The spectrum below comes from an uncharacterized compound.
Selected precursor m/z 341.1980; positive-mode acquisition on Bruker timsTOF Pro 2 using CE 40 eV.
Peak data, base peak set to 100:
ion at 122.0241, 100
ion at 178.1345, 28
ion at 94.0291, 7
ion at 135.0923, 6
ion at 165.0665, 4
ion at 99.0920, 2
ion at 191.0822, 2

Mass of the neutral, [M+H]+ basis: 341.1980 - 1.0073 = 340.1907 Da
formula_candidates=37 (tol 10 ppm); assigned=C19H24N4O2; error=+2.3 ppm; rdbe=10
What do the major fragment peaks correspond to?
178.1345 C10H16N3+, loss of C9H9NO2
165.0665 C8H9N2O2+, loss of C11H16N2
135.0923 C8H11N2+, loss of C11H14N2O2
122.0241 C6H4NO2+, loss of C13H21N3
94.0291 C5H4NO+, loss of C14H21N3O
Record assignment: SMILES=CC(C)Oc1ccc(C(=O)N2CCN(Cc3ccccn3)CC2)cn1; formula=C19H24N4O2
